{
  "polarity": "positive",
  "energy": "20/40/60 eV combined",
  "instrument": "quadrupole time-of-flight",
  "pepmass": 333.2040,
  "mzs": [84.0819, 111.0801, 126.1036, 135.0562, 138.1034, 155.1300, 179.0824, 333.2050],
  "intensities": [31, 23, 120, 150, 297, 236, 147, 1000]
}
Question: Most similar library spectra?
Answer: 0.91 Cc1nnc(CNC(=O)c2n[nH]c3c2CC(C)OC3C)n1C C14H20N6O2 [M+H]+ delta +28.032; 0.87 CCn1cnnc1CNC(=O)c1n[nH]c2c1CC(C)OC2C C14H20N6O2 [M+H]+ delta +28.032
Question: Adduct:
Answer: [M+H]+
Question: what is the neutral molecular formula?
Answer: C16H24N6O2
Question: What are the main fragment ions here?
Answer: 155.1300 C7H15N4+; 138.1034 C7H12N3+; 135.0562 C7H7N2O+
Question: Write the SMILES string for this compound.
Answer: CC1Cc2c(C(=O)NCc3nnc(C(C)C)n3C)n[nH]c2C(C)O1
